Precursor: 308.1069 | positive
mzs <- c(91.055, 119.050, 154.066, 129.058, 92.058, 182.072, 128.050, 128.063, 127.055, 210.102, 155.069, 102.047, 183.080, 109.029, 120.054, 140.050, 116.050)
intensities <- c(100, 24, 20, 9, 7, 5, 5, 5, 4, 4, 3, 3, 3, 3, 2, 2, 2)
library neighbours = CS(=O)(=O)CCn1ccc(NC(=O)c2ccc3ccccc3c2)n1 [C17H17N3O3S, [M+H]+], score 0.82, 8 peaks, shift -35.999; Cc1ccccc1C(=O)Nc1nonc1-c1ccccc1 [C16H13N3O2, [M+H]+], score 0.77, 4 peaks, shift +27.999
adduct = [M+H]+
formula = C14H17N3O3S
smiles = Cc1ccccc1C(=O)Nc1ccn(CCS(C)(=O)=O)n1
instrument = Bruker timsTOF Pro 2
collision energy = 60 eV
ccs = 171.6
